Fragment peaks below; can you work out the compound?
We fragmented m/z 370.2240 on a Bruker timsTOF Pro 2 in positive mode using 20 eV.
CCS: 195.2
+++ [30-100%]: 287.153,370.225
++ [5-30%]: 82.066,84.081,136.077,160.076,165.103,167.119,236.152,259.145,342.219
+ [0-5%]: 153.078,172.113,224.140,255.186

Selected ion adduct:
[M+H]+
What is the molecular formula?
C20H27N5O2
Structure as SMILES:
Cc1c(C(=O)N2CCOC(C)(c3ccccc3)C2)nnn1C1CCNCC1
